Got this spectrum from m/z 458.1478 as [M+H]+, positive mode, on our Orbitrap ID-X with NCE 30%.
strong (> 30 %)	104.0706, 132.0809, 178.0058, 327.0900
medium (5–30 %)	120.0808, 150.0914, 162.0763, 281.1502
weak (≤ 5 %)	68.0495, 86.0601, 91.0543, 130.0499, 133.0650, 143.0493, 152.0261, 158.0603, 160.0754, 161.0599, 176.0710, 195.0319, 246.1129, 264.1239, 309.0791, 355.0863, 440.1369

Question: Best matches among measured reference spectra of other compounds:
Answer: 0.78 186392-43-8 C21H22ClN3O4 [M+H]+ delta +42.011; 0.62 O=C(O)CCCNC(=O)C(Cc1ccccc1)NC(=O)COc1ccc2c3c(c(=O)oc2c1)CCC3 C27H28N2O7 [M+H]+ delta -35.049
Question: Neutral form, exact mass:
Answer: 457.1404
Question: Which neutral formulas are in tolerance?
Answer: C23H24ClN3O5 (+0.2 ppm), C12H28ClF3N7O2PS (+0.4 ppm), C22H30ClFNO2PS (-0.5 ppm), C16H24ClN9O3S (-1.3 ppm); 134 CHNOPSFCl formulas within 5 ppm
Question: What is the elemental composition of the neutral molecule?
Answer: C23H24ClN3O5
Question: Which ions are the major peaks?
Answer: 178.0058 C9H5ClNO+, 132.0809 C9H10N+, 104.0706 C4H10NO2+
Question: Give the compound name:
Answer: Ingliforib
Question: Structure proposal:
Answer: O=C(NC(Cc1ccccc1)C(O)C(=O)N1CC(O)C(O)C1)c1cc2cc(Cl)ccc2[nH]1
